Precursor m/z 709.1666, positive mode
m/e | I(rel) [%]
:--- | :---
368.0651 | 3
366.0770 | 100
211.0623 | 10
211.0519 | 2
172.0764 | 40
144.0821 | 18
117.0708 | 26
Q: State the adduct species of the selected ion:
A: [2M+Na]+
Q: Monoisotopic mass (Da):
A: 343.0878
Q: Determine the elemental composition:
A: C18H17NO4S
Q: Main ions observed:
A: 366.0770 C18H17NNaO4S+
Q: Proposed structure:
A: COc1cccc(S(=O)(=O)Cc2coc(-c3ccc(C)cc3)n2)c1
Q: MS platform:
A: Bruker timsTOF Pro 2
Q: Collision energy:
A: 60 eV
Q: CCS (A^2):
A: 256.7
